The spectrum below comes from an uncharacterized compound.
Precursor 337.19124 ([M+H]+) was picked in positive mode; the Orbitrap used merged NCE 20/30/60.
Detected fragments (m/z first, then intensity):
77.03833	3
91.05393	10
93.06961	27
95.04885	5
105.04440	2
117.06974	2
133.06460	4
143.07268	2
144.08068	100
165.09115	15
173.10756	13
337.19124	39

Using [M+H]+, the arithmetic 337.19124 - 1.0073 gives 336.1840 Da for M.
Even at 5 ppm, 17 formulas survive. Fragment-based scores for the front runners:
C21H24N2O2 +0.6 ppm, 100%
C14H24N8S -1.5 ppm, 95%
C18H25FN2O3 -2.8 ppm, 100%
Equal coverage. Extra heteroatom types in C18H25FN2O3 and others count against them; C21H24N2O2 stands (+0.6 ppm, RDBE 11).
Assign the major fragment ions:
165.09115 C10H13O2+, loss of C11H12N2
144.08068 C10H10N+, loss of C11H15NO2
93.06961 C7H9+, loss of C14H16N2O2
91.05393 C7H7+, loss of C14H18N2O2
State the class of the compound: Alkaloids and derivatives / Ibogan-type alkaloids
Identification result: Catharanthine (C21H24N2O2) with SMILES CCC1=CC2CN3CCc4c([nH]c5ccccc45)C(C(=O)OC)(C2)C13.
